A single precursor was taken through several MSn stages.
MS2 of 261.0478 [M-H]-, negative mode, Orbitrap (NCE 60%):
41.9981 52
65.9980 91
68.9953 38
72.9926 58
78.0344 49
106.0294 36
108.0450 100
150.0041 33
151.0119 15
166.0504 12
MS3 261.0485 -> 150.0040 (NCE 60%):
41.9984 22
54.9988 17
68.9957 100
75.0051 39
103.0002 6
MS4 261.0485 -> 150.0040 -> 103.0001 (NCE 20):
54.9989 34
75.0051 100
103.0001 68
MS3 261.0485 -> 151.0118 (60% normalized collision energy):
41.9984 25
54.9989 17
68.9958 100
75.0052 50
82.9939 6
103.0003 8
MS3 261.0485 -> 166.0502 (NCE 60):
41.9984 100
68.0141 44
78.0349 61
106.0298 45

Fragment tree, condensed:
C10H8F3N2O3- -(C6H7O2)-> C4HF3N2O- -(FN2)-> C4HF2O-
C10H8F3N2O3- -(C3H7FO3)-> C7HF2N2-
FORMULA: C10H9F3N2O3
SMILES: O=C(Nc1cc(C(F)(F)F)no1)C1C2COCC21
